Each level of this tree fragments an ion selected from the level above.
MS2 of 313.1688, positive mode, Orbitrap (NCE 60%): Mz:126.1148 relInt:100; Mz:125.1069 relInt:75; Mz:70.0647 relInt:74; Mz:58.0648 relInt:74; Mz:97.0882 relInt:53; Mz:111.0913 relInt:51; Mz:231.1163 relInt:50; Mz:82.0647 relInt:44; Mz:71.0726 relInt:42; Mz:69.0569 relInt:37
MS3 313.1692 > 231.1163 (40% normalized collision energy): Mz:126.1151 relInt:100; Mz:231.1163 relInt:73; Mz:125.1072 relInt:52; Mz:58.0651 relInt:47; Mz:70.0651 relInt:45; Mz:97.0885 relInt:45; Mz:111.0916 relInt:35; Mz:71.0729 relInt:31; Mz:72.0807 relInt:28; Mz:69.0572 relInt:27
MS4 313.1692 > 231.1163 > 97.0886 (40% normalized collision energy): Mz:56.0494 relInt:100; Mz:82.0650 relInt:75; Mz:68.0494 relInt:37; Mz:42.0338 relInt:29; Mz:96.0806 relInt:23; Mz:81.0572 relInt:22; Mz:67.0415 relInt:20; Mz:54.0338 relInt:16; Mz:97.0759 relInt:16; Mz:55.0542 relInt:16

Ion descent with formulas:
C14H25N4O2S+ -(C4H6N2)-> C10H19N2O2S+ -(C4H8NO2S)-> C6H11N+
{"adduct": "[M+H]+", "formula": "C14H24N4O2S", "smiles": "Cc1cnn(CCN2CCCN(S(=O)(=O)C3CC3)CC2)c1"}
